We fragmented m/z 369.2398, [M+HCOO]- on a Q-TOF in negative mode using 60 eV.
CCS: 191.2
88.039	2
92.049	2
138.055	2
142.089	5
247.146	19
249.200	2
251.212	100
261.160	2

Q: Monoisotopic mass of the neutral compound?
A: 324.2413
Q: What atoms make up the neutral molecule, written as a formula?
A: C18H32N2O3
Q: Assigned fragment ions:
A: 251.212 C15H27N2O-, 247.146 C14H19N2O2-, 142.089 C7H12NO2-
Q: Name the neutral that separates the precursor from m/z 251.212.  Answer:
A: C4H6O4
Q: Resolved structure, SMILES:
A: COCC(=O)NC(C(=O)NCC1CC1C1CCCCC1)C(C)C
